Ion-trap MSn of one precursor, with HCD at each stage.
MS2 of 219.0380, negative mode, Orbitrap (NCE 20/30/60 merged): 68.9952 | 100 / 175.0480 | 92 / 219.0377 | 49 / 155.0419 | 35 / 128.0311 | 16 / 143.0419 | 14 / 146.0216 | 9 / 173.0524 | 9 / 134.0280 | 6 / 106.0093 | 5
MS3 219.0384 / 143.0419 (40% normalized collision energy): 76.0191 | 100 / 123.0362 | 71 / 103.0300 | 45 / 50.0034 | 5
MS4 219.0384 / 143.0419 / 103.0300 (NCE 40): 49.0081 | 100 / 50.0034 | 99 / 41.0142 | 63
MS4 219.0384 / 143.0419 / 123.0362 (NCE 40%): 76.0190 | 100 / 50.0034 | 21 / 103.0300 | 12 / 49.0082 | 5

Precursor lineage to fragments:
C8H6F3N2O2-, minus C2HFO2 gives C6H5F2N2-, minus F2H2 gives C6H3N2-
C8H6F3N2O2-, minus C2HFO2 gives C6H5F2N2-, minus FH gives C6H4FN2-
Question: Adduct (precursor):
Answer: [M-H]-
Question: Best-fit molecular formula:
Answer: C8H7F3N2O2
Question: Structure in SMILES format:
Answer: O=C(O)CNc1ccc(C(F)(F)F)cn1
